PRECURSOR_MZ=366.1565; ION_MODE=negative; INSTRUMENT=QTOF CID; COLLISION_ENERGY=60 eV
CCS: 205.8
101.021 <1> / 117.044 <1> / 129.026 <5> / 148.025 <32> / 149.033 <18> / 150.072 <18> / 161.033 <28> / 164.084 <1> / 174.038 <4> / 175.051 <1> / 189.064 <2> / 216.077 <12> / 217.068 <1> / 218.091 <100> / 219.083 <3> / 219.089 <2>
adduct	[M-H]-
formula	C17H20F3N5O
precursor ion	C17H19F3N5O-
smiles	O=C(C1CCc2[nH]ncc2C1)N1CCCC(c2cc(C(F)(F)F)[nH]n2)C1
name	5-{3-[5-(trifluoromethyl)-1H-pyrazol-3-yl]piperidine-1-carbonyl}-4,5,6,7-tetrahydro-1H-indazole
